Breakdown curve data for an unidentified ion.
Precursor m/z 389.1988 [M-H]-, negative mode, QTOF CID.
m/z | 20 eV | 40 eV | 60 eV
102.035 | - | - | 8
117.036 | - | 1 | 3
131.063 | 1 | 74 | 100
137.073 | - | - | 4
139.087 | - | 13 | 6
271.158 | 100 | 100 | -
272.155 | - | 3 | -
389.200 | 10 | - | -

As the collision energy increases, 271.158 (C15H19N4O-) gives way to 131.063 (C8H7N2-) as the dominant ion.
Question: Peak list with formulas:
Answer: 271.158 C15H19N4O-; 139.087 C7H11N2O-; 131.063 C8H7N2-
Question: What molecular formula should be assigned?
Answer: C23H26N4O2
Question: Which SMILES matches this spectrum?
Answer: C1(C(=O)NC(C)c2nc3ccccc3n2C)CCCN1C(=O)Cc1ccccc1
Question: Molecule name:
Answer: N-[1-(1-methyl-1H-1,3-benzodiazol-2-yl)ethyl]-1-(2-phenylacetyl)pyrrolidine-2-carboxamide
